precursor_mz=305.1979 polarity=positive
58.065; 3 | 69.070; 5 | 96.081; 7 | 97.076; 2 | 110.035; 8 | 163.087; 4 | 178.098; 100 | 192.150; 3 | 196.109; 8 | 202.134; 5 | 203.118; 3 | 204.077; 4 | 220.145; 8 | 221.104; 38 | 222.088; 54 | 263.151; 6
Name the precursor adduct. [M+H]+. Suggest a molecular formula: C16H24N4O2. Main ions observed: 263.151 C13H19N4O2+, 221.104 C10H13N4O2+, 204.077 C10H10N3O2+, 69.070 C5H9+. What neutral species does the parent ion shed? C3H6 (propene) to 263.151. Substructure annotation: imidazole, pyrimidine. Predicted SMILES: c12[nH]c(C3CCCC3)nc1n(CCC)c(=O)n(CCC)c2=O. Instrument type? Orbitrap ID-X. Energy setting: 60% (normalized).
